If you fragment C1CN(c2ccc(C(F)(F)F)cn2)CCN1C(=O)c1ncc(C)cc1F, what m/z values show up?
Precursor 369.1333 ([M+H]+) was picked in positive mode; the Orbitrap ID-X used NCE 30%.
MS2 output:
strong (>30%): 349.126 156.045 181.077
medium (5-30%): 369.132 128.050 189.063 169.057
weak (<5%): 326.090 230.089 137.051
